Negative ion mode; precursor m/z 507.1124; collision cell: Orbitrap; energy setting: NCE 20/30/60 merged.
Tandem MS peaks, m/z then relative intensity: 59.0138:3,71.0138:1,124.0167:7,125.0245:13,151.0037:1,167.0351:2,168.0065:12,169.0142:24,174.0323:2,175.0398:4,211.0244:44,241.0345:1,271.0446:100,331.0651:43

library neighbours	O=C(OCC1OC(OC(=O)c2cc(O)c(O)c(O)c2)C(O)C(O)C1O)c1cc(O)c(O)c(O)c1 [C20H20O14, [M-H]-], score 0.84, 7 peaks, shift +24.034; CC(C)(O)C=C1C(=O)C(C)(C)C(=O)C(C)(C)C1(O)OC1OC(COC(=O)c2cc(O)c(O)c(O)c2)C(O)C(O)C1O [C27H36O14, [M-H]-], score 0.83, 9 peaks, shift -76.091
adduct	[M-H]-
candidate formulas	C23H24O13 (-4.0 ppm), C24H29Cl2F3O2S (-4.1 ppm), C21H20ClF3N8S (+4.8 ppm); 274 CHNOPSFCl formulas within 5 ppm
formula	C23H24O13
fragments	271.0446 C11H11O8-, 211.0244 C9H7O6-, 169.0142 C7H5O5-
diagnostic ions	169.0142 = gallate; 59.0138 = acetate or sugar cross-ring ion
class	Benzoic acids and derivatives
groups	ester, ketone, phenol, alcohol, glycoside, benzene ring
smiles	O=C(OCC1OC(OC2CCC(=O)c3c(O)ccc(O)c32)C(O)C(O)C1O)c1cc(O)c(O)c(O)c1
